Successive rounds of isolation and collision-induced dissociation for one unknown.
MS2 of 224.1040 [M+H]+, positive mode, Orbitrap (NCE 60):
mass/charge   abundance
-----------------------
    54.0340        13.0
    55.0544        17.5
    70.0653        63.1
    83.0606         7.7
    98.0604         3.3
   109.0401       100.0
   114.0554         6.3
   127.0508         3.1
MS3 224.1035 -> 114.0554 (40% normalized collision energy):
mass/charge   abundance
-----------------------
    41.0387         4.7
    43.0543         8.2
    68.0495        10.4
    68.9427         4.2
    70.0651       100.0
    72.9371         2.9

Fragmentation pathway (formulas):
C10H14N3O3+ -(C5H6N2O)-> C5H8NO2+
Which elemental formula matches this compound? C10H13N3O3. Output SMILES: Cn1nccc1C(=O)N1CCCC1C(=O)O.
